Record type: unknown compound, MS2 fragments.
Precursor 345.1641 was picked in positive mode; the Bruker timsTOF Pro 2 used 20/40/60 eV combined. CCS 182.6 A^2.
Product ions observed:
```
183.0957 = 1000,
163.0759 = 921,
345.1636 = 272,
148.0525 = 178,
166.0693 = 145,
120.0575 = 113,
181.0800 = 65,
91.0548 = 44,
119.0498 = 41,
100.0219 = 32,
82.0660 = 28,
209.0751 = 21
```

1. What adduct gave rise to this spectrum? [M+H]+
2. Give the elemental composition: C19H24N2O2S
3. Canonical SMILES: Cc1cnc(C2CCN(C(=O)c3ccc(C(C)C)cc3O)CC2)s1
